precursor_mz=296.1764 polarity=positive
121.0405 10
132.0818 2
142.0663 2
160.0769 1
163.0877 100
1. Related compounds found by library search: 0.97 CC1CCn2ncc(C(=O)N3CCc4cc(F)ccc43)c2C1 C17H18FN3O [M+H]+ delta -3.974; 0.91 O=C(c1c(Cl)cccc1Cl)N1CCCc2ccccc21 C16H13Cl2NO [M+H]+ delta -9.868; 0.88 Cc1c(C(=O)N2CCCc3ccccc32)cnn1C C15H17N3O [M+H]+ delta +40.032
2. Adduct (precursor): [M+H]+
3. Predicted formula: C18H21N3O
4. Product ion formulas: 163.0877 C9H11N2O+, 121.0405 C6H5N2O+
5. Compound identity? 5-methyl-1-{5-methyl-4H,5H,6H,7H-pyrazolo[1,5-a]pyridine-3-carbonyl}-2,3-dihydro-1H-indole
6. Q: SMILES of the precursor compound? c1cc(C)cc2c1N(C(=O)c1cnn3c1CC(C)CC3)CC2
7. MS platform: Bruker timsTOF Pro 2
8. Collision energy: 40 eV
9. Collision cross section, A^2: 171.6
